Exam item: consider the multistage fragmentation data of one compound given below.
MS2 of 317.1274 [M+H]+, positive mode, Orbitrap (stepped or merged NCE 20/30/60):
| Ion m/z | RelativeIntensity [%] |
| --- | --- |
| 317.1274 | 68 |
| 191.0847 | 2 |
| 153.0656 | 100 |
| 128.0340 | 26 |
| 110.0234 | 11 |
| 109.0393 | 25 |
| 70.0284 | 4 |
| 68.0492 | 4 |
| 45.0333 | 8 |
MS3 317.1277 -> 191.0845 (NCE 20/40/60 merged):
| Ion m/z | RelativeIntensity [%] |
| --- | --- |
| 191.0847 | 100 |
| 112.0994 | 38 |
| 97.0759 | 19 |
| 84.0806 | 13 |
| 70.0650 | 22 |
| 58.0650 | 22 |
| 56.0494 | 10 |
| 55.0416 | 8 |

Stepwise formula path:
C12H21N4O4S+ -(C5H6N2O2)-> C7H15N2O2S+
Which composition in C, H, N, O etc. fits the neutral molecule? C12H20N4O4S
What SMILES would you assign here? Cc1cc(C(=O)NCCN2CCN(S(C)(=O)=O)CC2)no1
